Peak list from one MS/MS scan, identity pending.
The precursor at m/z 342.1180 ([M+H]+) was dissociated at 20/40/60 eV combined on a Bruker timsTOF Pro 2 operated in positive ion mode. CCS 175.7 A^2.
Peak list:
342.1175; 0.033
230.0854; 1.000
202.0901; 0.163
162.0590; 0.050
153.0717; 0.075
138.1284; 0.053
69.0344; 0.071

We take [M+H]+, so the intact neutral weighs 342.1180 - 1.0073 = 341.1107 Da.
Mass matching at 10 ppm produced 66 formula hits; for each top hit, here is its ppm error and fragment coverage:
C11H15F4N5O3 -1.1 ppm, 100%
C10H16N9O3P -1.9 ppm, 100%
C16H20FNO4S +3.0 ppm, 100%
Fragments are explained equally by C16H20FNO4S and C11H15F4N5O3; identified formula C16H20FNO4S (+3.0 ppm, RDBE 7).
Candidate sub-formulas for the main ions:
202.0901 C9H16NO2S+, loss of C7H5FO2
162.0590 C6H12NO2S+, loss of C10H9FO2
153.0717 C9H10FO+, loss of C7H11NO3S
138.1284 C9H16N+, loss of C7H5FO4S
69.0344 C4H5O+, loss of C12H16FNO3S
Everything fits CC(C)(Oc1ccc(F)cc1)C(=O)N1CC2CS(=O)(=O)CC2C1, a C16H20FNO4S molecule.
